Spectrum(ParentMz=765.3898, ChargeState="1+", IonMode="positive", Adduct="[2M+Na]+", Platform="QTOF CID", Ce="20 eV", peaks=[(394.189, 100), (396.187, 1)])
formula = C16H29N5O3S
